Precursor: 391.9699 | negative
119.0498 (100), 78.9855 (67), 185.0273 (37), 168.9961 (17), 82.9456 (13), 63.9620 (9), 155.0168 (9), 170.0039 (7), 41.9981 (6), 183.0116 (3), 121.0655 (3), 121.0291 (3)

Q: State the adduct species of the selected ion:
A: [M+Cl]-
Q: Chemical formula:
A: C12H14Cl2FNO4S
Q: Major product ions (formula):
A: 185.0273 C8H9O3S-, 168.9961 C7H5O3S-, 82.9456 CHCl2-, 78.9855 CH3O2S-, 63.9620 O2S-
Q: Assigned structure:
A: CS(=O)(=O)c1ccc(C(O)C(CF)NC(=O)C(Cl)Cl)cc1
Q: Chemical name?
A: Florfenicol
Q: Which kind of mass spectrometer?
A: Orbitrap ID-X
Q: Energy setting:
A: NCE 60%
